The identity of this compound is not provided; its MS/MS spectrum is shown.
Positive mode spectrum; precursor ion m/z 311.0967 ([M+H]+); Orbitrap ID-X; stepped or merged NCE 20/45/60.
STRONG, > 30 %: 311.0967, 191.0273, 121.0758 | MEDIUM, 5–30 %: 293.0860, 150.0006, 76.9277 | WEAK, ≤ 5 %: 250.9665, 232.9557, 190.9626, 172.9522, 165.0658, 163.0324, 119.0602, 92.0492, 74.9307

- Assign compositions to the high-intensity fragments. 293.0860 C16H13N4S+; 191.0273 C9H7N2OS+; 163.0324 C8H7N2S+; 121.0758 C7H9N2+
- Which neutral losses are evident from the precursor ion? H2O (water) to 293.0860
- Candidate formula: C16H14N4OS
- Compute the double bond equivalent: 12
- SMILES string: Cc1nc2cc(NC(=O)c3cc4c(nn3)CCC4)ccc2s1
